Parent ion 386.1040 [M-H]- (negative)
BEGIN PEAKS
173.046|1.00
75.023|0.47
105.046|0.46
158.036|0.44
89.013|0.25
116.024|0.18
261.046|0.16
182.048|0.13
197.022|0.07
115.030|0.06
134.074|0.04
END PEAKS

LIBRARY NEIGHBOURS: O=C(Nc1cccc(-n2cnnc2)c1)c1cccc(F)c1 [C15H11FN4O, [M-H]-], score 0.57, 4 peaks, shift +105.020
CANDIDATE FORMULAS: C19H13F4N5 (+1.5 ppm), C21H14FN5O2 (-4.8 ppm), C14H16F3N7OS (+6.1 ppm), C14H20F3NO8 (-7.3 ppm), C17H23Cl2F4N (-8.0 ppm); 131 CHNOPSFCl formulas within 10 ppm
FORMULA: C21H14FN5O2
FRAGMENTS: 173.046 C8H5N4O-; 105.046 C6H5N2-; 75.023 C6H3-
RDBE: 17
SMILES: Cn1c(C#N)ccc1-c1nc(-c2cccc(NC(=O)c3ccccc3F)c2)no1
INSTRUMENT: Bruker timsTOF Pro 2
COLLISION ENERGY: 60 eV
CCS: 203.6
